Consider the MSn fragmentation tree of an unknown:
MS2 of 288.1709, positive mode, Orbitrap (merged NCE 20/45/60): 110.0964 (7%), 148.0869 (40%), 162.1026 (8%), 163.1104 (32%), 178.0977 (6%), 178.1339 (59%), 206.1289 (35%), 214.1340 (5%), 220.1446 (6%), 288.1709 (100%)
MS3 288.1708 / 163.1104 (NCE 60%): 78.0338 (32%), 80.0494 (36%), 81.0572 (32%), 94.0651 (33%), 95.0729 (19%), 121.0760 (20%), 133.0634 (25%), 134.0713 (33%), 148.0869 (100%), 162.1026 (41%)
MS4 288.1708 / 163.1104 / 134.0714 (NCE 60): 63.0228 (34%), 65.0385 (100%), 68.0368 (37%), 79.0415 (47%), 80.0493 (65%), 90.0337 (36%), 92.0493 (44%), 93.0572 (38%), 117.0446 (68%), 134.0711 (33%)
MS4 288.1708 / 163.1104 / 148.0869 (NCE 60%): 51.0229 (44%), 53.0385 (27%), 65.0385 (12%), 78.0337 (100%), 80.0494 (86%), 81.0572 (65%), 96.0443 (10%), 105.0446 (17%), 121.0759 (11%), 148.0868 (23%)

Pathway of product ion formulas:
C16H22N3O2+, minus C7H9O2 gives C9H13N3+, minus C2H5 gives C7H8N3+
C16H22N3O2+, minus C7H9O2 gives C9H13N3+, minus CH3 gives C8H10N3+
ADDUCT	[M+H]+
FORMULA	C16H21N3O2
SMILES	CC(C)(C)c1ccnc(N2CCOC(c3ccco3)C2)n1
